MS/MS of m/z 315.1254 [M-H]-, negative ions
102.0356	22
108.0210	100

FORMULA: C19H16N4O
FRAGMENTS: 108.0210 C4H2N3O-, 102.0356 C7H4N-
SMILES: N#Cc1cccc(C(=O)Nc2ccnn2CCc2ccccc2)c1
NAME: 3-cyano-N-[1-(2-phenylethyl)-1H-pyrazol-5-yl]benzamide
INSTRUMENT: Bruker timsTOF Pro 2
COLLISION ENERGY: 60 eV
CCS: 176.5
